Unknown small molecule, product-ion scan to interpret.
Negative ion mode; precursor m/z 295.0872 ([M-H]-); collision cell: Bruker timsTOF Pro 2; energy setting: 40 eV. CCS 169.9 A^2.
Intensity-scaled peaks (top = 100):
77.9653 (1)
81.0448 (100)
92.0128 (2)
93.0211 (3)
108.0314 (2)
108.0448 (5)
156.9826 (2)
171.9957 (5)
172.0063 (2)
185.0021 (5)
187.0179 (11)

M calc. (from [M-H]-): 295.0872 + 1.0073 = 296.0945 Da
Formula: C12H16N4O3S, +0.6 ppm, RDBE 7 (one of 41 candidates at 10 ppm).
Fragment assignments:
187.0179 C6H7N2O3S-, loss of C6H8N2
185.0021 C6H5N2O3S-, loss of C6H10N2
108.0448 C6H6NO-, loss of C6H9N3O2S
81.0448 C4H5N2-, loss of C8H10N2O3S
Answer: C12H16N4O3S, COc1ccc(S(=O)(=O)NCCn2cc(C)cn2)cn1
